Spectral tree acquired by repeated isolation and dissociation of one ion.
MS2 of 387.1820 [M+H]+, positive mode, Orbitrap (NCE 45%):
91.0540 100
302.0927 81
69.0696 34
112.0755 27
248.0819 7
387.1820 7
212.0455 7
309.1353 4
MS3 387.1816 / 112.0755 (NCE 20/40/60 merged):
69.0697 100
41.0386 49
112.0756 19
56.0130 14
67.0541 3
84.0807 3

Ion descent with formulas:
C23H23N4O2+, minus C17H13N3O gives C6H10NO+
formula	C23H22N4O2
smiles	O=C(c1ccc2c(c1)n(Cc1ccccc1)c(=O)c1ccnn12)N1CCCCC1
name	5-BENZYL-7-(PIPERIDINE-1-CARBONYL)-4H,5H-PYRAZOLO[1,5-A]QUINOXALIN-4-ONE
